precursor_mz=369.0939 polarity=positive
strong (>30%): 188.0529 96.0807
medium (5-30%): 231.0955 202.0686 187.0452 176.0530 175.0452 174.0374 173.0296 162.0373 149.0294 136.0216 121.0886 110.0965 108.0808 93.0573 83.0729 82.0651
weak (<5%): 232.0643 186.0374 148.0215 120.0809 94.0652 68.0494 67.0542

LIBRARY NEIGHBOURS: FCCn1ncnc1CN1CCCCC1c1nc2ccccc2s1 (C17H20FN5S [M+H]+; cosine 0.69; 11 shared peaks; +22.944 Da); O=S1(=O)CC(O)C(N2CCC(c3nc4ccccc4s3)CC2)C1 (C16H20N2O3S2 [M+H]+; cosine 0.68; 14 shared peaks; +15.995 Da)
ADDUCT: [M+H]+
NEUTRAL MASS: 368.0864
CANDIDATE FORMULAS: C16H20N2O4S2 (+0.5 ppm), C19H16F4OS (+2.2 ppm), C8H17Cl2F3N8O (+3.2 ppm), C16H15ClF2N4O2 (+4.0 ppm), C9H23ClFN4O4PS (+4.4 ppm); 75 CHNOPSFCl formulas within 5 ppm
FORMULA: C16H20N2O4S2
FRAGMENTS: 188.0529 C11H10NS+, 162.0373 C9H8NS+, 96.0807 C6H10N+
SMILES: O=C(O)CS(=O)(=O)CCN1CCC(c2nc3ccccc3s2)CC1
INSTRUMENT: Orbitrap ID-X
COLLISION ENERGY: 60% (normalized)
